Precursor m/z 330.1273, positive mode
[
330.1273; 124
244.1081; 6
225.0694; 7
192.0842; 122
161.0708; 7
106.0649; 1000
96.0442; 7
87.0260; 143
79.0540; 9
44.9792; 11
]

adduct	[M+H]+
neutral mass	329.1198
candidate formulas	C8H21FN7O2PS (+0.3 ppm), C17H19N3O2S (+0.7 ppm), C13H22ClF2NO4 (-1.6 ppm), C22H16FNO (-4.8 ppm); 26 CHNOPSFCl formulas within 5 ppm
formula	C17H19N3O2S
smiles	O=C(NCCc1ccncc1)c1ccc(OC2CCSC2)nc1
instrument	Orbitrap ID-X
collision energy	merged NCE 20/30/60
